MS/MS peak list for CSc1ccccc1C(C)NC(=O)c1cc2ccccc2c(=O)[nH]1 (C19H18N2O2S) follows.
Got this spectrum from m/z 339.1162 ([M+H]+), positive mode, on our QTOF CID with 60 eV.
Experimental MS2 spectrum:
89.0393 | 48 / 91.0551 | 86 = C7H7+ / 103.0547 | 83 = C8H7+ / 104.0626 | 80 = C8H8+ / 105.0699 | 32 = C8H9+ / 117.0348 | 20 / 135.0269 | 626 = C8H7S+ / 136.0343 | 999 = C8H8S+ / 144.0448 | 141 = C9H6NO+ / 151.0578 | 45 = C9H11S+
CCS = 275.0
